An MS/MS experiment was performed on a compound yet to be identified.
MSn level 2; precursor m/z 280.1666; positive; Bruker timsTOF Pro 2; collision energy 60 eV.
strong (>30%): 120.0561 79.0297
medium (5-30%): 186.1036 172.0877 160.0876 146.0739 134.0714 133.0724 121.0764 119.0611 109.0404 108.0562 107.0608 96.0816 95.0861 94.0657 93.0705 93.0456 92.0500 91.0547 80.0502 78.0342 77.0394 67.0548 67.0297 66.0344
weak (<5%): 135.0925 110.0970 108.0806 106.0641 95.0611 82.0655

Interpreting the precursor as [M+H]+ gives M = 280.1666 - 1.0073, i.e. 279.1593 Da.
Mass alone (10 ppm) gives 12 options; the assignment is C14H21N3O3, error +3.7 ppm, RDBE 6.
Fragments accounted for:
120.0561 C6H6N3+, loss of C8H16O3
108.0562 C5H6N3+, loss of C9H16O3
107.0608 C6H7N2+, loss of C8H15NO3
95.0861 C7H11+, loss of C7H11N3O3
80.0502 C5H6N+, loss of C9H16N2O3
Structural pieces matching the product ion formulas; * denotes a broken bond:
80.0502 *C1CCN(*)CC1
All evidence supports C14H21N3O3 with the connectivity COC(=O)c1cc(C)nc(N2CCC(C(C)O)CC2)n1.
A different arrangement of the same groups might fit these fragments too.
